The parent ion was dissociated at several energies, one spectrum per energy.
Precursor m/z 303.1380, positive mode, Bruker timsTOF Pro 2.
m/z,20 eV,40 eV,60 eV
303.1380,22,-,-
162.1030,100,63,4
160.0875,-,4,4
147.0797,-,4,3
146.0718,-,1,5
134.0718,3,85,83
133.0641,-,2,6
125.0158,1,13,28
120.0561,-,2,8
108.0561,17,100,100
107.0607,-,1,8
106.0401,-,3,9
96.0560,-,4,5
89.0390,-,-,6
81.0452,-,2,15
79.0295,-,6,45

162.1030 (C9H12N3+) is most intense at low collision energy but is overtaken by 108.0561 (C5H6N3+) at high collision energy.
ADDUCT: [M+H]+
FRAGMENTS: 162.1030 C9H12N3+, 134.0718 C7H8N3+, 125.0158 C7H6Cl+, 108.0561 C5H6N3+, 81.0452 C4H5N2+, 79.0295 C4H3N2+
FORMULA: C16H19ClN4
SMILES: c1(CNC2CCN(c3ncccn3)CC2)ccccc1Cl
